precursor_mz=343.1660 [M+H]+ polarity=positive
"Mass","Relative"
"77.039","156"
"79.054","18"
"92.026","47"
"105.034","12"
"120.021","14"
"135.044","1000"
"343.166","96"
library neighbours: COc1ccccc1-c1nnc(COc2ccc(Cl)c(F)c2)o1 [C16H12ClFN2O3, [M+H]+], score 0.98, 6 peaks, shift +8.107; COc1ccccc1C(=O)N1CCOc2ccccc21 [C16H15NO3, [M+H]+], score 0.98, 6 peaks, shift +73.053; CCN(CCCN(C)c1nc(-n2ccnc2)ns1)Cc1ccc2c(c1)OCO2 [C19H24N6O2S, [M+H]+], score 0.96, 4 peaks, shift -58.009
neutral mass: 342.1580
formula: C19H22N2O4
fragments: 135.044 C8H7O2+; 92.026 C6H4O+; 77.039 C6H5+
diagnostic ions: 135.044 = methylenedioxybenzyl or methoxybenzoyl; 77.039 = phenyl
groups: amide; methoxy; benzene ring; furan
smiles: COc1ccccc1C(=O)N1CCCN(C(=O)c2occc2C)CC1
instrument: Bruker timsTOF Pro 2
collision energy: stepped 20/40/60 eV
ccs: 173.8
